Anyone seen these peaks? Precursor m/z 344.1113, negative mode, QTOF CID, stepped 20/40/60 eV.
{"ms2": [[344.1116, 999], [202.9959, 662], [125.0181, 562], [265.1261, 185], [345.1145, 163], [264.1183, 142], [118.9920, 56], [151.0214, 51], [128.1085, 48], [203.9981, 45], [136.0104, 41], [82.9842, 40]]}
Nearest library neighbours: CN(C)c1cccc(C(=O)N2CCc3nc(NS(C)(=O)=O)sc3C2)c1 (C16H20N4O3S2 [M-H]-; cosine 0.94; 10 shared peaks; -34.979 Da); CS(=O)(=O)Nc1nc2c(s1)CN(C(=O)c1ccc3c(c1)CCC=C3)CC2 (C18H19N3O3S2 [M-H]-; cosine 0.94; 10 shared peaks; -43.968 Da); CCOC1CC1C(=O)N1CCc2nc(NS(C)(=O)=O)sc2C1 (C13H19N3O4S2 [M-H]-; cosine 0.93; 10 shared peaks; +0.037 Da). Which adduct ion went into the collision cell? [M-H]-. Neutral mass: 345.1181. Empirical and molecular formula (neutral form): C14H23N3O3S2. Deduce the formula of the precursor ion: C14H22N3O3S2-. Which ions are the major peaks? 265.1261 C13H19N3OS-, 264.1183 C13H18N3OS-, 125.0181 C5H5N2S-. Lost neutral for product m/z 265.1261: CH3O2S. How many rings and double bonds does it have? 5. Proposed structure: CC(C(=O)N1CCc2nc(NS(C)(=O)=O)sc2C1)C(C)(C)C.
